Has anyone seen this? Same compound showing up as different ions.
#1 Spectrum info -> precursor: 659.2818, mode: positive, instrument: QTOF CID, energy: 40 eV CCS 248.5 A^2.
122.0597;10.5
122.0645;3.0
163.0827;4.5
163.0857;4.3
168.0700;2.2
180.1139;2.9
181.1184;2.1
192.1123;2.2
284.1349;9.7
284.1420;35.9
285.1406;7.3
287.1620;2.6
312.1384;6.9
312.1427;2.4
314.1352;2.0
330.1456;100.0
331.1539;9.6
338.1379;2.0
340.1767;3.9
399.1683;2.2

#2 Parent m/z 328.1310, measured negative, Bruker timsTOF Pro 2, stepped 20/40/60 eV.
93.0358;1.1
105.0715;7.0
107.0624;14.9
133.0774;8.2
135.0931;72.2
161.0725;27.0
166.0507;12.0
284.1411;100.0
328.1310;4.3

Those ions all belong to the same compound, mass 329.1373 from 659.2818 as [2M+H]+; 329.1383 from 328.1310 as [M-H]-.
Which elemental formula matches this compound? C17H19N3O4
Interpreted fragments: from the [2M+H]+ precursor, 330.1456 C17H20N3O4+; 163.0857 C9H11N2O+; 122.0597 C7H8NO+
Structure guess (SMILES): O=C(O)C1c2ccoc2CCN1C(=O)Cc1n[nH]c2c1CCCC2
